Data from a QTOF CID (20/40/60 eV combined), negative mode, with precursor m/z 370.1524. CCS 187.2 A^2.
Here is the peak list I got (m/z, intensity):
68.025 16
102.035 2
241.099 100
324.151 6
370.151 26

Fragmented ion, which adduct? [M+HCOO]-
What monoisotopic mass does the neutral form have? 325.1539
Molecular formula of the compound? C17H19N5O2
Q: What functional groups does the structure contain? amide, alcohol, nitrile, benzene ring, pyrrolidine
What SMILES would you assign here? N#Cc1ccc(CCC(=O)N2CCC(O)(Cn3ccnn3)C2)cc1
Putative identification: 4-(3-{3-hydroxy-3-[(1H-1,2,3-triazol-1-yl)methyl]pyrrolidin-1-yl}-3-oxopropyl)benzonitrile
